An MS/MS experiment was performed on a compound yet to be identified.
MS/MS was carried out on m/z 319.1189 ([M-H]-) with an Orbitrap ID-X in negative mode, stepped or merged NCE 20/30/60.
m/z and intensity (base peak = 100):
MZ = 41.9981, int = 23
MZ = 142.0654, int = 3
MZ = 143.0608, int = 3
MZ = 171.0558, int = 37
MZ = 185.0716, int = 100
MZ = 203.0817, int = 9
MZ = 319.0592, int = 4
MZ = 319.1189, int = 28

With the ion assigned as [M-H]-, the free molecule has mass 319.1189 + 1.0073 = 320.1262.
28 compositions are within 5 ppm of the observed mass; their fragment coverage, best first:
C18H16N4O2 -3.6 ppm, 100%
C9H18FN8O2P -3.9 ppm, 100%
C9H23F2N4O2PS +4.5 ppm, 98%
Coverage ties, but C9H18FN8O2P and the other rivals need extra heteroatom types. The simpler C18H16N4O2 is right (-3.6 ppm; RDBE 13).
Annotated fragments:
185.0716 C11H9N2O-, loss of C7H6N2O
171.0558 C10H7N2O-, loss of C8H8N2O
41.9981 CNO-, loss of C17H15N3O; cyanate
Substructure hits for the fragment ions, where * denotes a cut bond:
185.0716 *Cn1cnc(-c2ccccc2)cc1=O
171.0558 *n1cnc(-c2ccccc2)cc1=O
Assigned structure Cc1cccnc1NC(=O)Cn1cnc(-c2ccccc2)cc1=O; molecular formula C18H16N4O2.
